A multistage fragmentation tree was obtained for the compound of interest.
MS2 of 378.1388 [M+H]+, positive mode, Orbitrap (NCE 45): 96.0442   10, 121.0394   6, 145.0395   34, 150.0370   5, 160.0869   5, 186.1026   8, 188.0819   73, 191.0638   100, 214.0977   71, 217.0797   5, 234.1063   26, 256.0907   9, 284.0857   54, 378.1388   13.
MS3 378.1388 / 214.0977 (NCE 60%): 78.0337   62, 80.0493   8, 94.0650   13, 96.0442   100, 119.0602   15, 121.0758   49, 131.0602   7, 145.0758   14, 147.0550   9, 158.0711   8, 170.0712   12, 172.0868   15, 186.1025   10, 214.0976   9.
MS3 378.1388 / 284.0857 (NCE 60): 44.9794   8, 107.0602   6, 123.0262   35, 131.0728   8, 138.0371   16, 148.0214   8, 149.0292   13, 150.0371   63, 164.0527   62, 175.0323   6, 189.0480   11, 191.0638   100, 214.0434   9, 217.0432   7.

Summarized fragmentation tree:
C20H20N5OS+, minus C8H8N2S gives C12H12N3O+
Question: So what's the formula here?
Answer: C20H19N5OS
Question: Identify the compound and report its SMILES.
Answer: Cc1cccc2sc(N3CCN(c4cc(=O)n5ccccc5n4)CC3)nc12
Question: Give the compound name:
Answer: 2-[4-(4-methyl-1,3-benzothiazol-2-yl)piperazin-1-yl]-4H-pyrido[1,2-a]pyrimidin-4-one
